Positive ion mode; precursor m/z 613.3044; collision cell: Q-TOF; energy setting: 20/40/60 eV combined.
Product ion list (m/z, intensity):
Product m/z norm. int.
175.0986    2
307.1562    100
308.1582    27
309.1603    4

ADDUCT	[2M+H]+
FORMULA	C18H18N4O
SMILES	Cc1ccccc1CC(=O)Nc1cccc(-c2nncn2C)c1
